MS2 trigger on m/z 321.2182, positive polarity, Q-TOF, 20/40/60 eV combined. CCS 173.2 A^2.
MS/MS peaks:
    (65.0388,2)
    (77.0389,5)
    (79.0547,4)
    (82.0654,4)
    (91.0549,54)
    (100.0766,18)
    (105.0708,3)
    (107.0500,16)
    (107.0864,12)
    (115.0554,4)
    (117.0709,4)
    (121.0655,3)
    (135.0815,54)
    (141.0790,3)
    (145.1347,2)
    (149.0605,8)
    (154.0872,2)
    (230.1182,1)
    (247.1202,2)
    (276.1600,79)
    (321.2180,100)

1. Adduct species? [M+H]+
2. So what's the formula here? C18H28N2O3
3. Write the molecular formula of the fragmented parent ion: C18H29N2O3+
4. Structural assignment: CCOc1ccccc1CCC(=O)N1CC(O)CC1CN(C)C
